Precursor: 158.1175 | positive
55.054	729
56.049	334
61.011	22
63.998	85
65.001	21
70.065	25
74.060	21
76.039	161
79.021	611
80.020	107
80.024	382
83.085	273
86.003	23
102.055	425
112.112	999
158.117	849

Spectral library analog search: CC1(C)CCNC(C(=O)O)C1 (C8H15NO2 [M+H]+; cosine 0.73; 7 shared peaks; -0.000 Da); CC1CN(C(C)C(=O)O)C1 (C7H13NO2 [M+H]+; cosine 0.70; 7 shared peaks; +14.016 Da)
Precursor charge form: [M+H]+
How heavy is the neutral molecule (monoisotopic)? 157.1103
Chemical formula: C8H15NO2
Product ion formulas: 112.112 C7H14N+; 102.055 C4H8NO2+; 83.085 C6H11+; 76.039 C2H6NO2+; 56.049 C3H6N+; 55.054 C4H7+
Structure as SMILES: CC1CCC(C)N1CC(=O)O
State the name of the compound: 2-(2,5-dimethylpyrrolidin-1-yl)acetic acid
Which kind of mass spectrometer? Orbitrap ID-X
Collision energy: NCE 30
